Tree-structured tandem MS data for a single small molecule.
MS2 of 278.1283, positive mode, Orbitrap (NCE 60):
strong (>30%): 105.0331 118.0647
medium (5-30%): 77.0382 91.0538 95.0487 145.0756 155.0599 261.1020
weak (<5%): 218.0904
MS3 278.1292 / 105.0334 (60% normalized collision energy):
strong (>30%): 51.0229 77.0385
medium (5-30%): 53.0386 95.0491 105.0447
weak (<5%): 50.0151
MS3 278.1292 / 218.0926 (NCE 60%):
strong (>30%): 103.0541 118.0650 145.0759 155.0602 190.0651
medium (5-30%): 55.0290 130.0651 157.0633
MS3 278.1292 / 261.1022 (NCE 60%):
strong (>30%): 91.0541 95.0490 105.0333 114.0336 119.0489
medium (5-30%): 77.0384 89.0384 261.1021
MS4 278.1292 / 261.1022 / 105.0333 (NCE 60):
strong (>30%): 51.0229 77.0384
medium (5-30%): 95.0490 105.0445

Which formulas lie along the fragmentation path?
C17H16N3O+, minus C10H11N3 gives C7H5O+
C17H16N3O+, minus H3N gives C17H13N2O+, minus C10H8N2 gives C7H5O+
1. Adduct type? [M+H]+
2. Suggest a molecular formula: C17H15N3O
3. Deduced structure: Nc1ncn(-c2ccc(C)cc2)c1C(=O)c1ccccc1
